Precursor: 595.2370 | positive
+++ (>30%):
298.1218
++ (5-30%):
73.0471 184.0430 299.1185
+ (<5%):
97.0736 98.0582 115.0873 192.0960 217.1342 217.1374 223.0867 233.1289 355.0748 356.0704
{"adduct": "[2M+H]+", "formula": "C13H19N3O3S", "fragments": "298.1218 C13H20N3O3S+, 184.0430 C8H10NO2S+, 115.0873 C5H11N2O+", "name": "N-[1-(4-sulfamoylphenyl)ethyl]pyrrolidine-1-carboxamide", "smiles": "C1CCN(C(=O)NC(C)c2ccc(S(N)(=O)=O)cc2)C1", "instrument": "Bruker timsTOF Pro 2", "collision_energy": "20/40/60 eV combined", "ccs": "223.5"}
